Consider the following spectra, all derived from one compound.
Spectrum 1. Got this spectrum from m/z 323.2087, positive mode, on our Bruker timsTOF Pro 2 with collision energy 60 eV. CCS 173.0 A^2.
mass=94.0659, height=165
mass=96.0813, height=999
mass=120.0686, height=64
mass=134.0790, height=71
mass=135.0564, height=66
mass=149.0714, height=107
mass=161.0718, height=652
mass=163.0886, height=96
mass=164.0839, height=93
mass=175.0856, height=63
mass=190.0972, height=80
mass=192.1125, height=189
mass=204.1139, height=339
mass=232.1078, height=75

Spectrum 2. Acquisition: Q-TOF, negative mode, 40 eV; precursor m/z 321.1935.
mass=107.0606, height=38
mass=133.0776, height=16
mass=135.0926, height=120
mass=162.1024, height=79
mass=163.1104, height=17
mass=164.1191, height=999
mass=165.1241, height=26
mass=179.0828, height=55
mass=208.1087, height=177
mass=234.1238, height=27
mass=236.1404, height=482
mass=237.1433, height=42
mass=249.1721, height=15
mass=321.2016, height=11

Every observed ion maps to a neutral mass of 322.2014 from 323.2087 as [M+H]+; 322.2008 from 321.1935 as [M-H]-.
formula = C16H26N4O3
fragments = from the [M+H]+ precursor, 204.1139 C11H14N3O+; 161.0718 C9H9N2O+; 149.0714 C8H9N2O+; 96.0813 C6H10N+; 94.0659 C6H8N+
smiles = CCOC(=O)c1[nH]c(C2CCN(C(=O)CN(C)C)CC2)nc1C
